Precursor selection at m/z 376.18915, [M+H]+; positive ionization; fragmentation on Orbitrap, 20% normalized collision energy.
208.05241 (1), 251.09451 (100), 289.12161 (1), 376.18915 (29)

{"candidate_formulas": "C14H31F2N3O2S2 (-1.9 ppm), C19H26ClN5O (-1.9 ppm), C24H25NO3 (-4.2 ppm), C16H27ClFN5O2 (-5.0 ppm); 35 CHNOPSFCl formulas within 5 ppm", "formula": "C19H26ClN5O", "groups": "amide, aniline nitrogen, benzene ring, aryl chloride", "smiles": "CC(C)Cn1ncnc1CN1CC(CC(=O)N(C)C)c2cc(Cl)ccc21"}
